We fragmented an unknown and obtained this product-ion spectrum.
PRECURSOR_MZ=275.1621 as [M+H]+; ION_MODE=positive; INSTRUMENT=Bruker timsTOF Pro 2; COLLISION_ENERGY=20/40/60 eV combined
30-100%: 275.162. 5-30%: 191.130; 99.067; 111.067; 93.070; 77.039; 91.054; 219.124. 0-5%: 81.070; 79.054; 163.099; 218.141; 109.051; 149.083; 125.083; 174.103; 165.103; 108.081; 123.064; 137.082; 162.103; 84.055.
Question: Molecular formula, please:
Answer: C13H18N6O
Question: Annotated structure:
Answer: Cc1noc(C23CCCC2CN(c2ncnn2C)C3)n1
Question: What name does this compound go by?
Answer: 5-[(3aR,6aR)-2-(1-methyl-1H-1,2,4-triazol-5-yl)-octahydrocyclopenta[c]pyrrol-3a-yl]-3-methyl-1,2,4-oxadiazole
